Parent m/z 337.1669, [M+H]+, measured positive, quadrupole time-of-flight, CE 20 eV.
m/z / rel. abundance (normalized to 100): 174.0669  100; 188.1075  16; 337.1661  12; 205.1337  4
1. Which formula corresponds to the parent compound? C19H20N4O2
2. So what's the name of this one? 4-{5,7-dimethylpyrazolo[1,5-a]pyrimidine-3-carbonyl}-2-phenylmorpholine
3. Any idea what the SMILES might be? Cc1cc(C)n2ncc(C(=O)N3CCOC(c4ccccc4)C3)c2n1
